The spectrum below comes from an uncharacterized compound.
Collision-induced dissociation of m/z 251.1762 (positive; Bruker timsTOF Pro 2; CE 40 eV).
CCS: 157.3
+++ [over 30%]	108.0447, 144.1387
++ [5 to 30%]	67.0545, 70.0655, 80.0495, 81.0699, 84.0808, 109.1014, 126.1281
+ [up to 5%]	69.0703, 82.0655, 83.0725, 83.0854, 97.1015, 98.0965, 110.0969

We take [M+H]+, so the intact neutral weighs 251.1762 - 1.0073 = 250.1689 Da.
7 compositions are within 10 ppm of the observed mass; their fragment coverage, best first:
C14H22N2O2 +3.2 ppm, 99%
C11H23FN2O3 -1.4 ppm, 54%
C9H23ClN6 +6.6 ppm, 25%
C7H22N8S +0.4 ppm, 22%
Preferred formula C14H22N2O2 -- +3.2 ppm, RDBE 5, strongest fragment support.
Diagnostic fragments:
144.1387 C8H18NO+, loss of C6H5NO
126.1281 C8H16N+, loss of C6H7NO2
109.1014 C8H13+, loss of C6H10N2O2
108.0447 C6H6NO+, loss of C8H17NO
84.0808 C5H10N+, loss of C9H13NO2
81.0699 C6H9+, loss of C8H14N2O2
80.0495 C5H6N+, loss of C9H17NO2
70.0655 C4H8N+, loss of C10H15NO2; pyrrolinium (proline/pyrrolidine immonium)
67.0545 C5H7+, loss of C9H16N2O2
Each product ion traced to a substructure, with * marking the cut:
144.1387 *N1CCC(CO)(C(C)C)C1
126.1281 *CC1(C(C)C)CCN(*)C1
108.0447 *C(=O)c1[nH]ccc1C
80.0495 *c1[nH]ccc1C
The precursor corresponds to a C14H22N2O2 species with structure Cc1cc[nH]c1C(=O)N1CCC(CO)(C(C)C)C1.
